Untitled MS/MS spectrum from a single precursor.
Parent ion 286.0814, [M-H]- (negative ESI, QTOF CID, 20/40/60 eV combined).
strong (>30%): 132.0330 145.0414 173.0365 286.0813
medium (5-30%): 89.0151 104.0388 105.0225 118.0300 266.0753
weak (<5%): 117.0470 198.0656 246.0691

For [M-H]- the neutral molecule weighs 286.0814 + 1.0073 = 287.0887.
Candidates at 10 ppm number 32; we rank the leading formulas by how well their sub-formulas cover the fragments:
C12H12F3N3O2 +1.8 ppm, 98%
C10H17F3NO3P -4.0 ppm, 95%
C11H17ClF3NO2 -4.6 ppm, 93%
C10H9N9O2 +2.6 ppm, 91%
C14H13N3O4 -6.7 ppm, 91%
C12H12F3N3O2 was retained as the molecular formula: +1.8 ppm, RDBE 7, best fragment agreement.
Assign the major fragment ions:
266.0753 C12H10F2N3O2-, loss of hydrogen fluoride (FH)
246.0691 C12H9FN3O2-, loss of F2H2
173.0365 C9H5N2O2-, loss of C3H6F3N
132.0330 C7H4N2O-, loss of C5H7F3NO
118.0300 C7H4NO-, loss of C5H7F3N2O
105.0225 C6H3NO-, loss of C6H8F3N2O
89.0151 C5HN2-, loss of C7H10F3NO2
Fragment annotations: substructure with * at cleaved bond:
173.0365 *C(=O)Cn1ccc(C)c(C#N)c1=O
132.0330 *n1ccc(C)c(C#N)c1=O
118.0300 *Cn1ccc(C)c(*)c1=O
105.0225 *c1c(C)ccn(*)c1=O
The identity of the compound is Cc1ccn(CC(=O)N(C)CC(F)(F)F)c(=O)c1C#N, formula C12H12F3N3O2.
